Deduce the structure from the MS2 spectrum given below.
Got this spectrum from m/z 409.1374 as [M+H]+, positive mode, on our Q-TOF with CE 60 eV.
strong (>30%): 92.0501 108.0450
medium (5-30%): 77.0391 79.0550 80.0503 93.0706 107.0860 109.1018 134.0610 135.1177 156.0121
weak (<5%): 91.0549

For [M+H]+ the neutral molecule weighs 409.1374 - 1.0073 = 408.1301.
Mass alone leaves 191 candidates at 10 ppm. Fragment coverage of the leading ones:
C16H25ClN2O8 +0.4 ppm, 100%
C12H22Cl2N10O2 -0.7 ppm, 100%
C20H19F3N2O4 +1.1 ppm, 100%
C18H16N8O4 +1.6 ppm, 100%
C18H24N4O3S2 +2.8 ppm, 100%
Peak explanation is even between C18H24N4O3S2 and C18H16N8O4. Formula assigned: C18H24N4O3S2 (+2.8 ppm, RDBE 9).
Working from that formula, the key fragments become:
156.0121 C6H6NO2S+, loss of C12H19N3OS
135.1177 C10H15+, loss of C8H10N4O3S2
109.1018 C8H13+, loss of C10H12N4O3S2
107.0860 C8H11+, loss of C10H14N4O3S2
93.0706 C7H9+, loss of C11H16N4O3S2
92.0501 C6H6N+, loss of C12H19N3O3S2
80.0503 C5H6N+, loss of C13H19N3O3S2
Matched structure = 3-cyclohexyl-N-{4-[(1,3,4-thiadiazol-2-yl)sulfamoyl]phenyl}butanamide, C18H24N4O3S2, CC(CC(=O)Nc1ccc(S(=O)(=O)Nc2nncs2)cc1)C1CCCCC1
